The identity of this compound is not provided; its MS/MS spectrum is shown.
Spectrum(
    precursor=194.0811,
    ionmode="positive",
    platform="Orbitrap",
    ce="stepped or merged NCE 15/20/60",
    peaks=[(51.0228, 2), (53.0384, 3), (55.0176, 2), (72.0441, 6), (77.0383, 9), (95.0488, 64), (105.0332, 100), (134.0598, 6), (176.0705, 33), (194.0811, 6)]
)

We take [M+H]+, so the intact neutral weighs 194.0811 - 1.0073 = 193.0738 Da.
A 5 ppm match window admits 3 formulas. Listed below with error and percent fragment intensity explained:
C10H11NO3 -0.4 ppm, 100%
C8H13F2NS +0.8 ppm, 3%
C5H12ClN5O +4.1 ppm, 5%
Peak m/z 77.0383 is consistent with C6H5+, a subformula of C10H11NO3 but not of C5H12ClN5O.
Final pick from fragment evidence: C10H11NO3, at -0.4 ppm, RDBE 6.
Assign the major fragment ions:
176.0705 C10H10NO2+, loss of water (H2O)
134.0598 C8H8NO+, loss of acetic acid (C2H4O2)
105.0332 C7H5O+, loss of C3H7NO2; benzoyl
77.0383 C6H5+, loss of C4H7NO3; phenyl
72.0441 C3H6NO+, loss of C7H6O2
Here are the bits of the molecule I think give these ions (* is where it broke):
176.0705 *C(=O)CCNC(=O)c1ccccc1
134.0598 *CNC(=O)c1ccccc1
105.0332 *C(=O)c1ccccc1
77.0383 *c1ccccc1
Conclusion: Betamipron, C10H11NO3, O=C(O)CCNC(=O)c1ccccc1.
Molecule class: Benzene and substituted derivatives
